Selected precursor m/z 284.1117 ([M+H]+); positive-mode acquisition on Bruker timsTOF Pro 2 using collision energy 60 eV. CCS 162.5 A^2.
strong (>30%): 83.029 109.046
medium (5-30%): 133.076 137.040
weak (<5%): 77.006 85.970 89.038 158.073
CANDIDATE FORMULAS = C12H12F3N5 (-0.2 ppm), C14H18FNO2S (+0.7 ppm), C17H17NOS (+4.7 ppm), C7H15F2N7OS (+6.1 ppm); 21 CHNOPSFCl formulas within 10 ppm
FORMULA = C14H18FNO2S
DIAGNOSTIC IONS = 109.046 = fluorobenzyl
SMILES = Cc1cc(C(=O)N2CCS(=O)C(C)(C)C2)ccc1F
NAME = 4-(4-fluoro-3-methylbenzoyl)-2,2-dimethyl-1lambda4-thiomorpholin-1-one
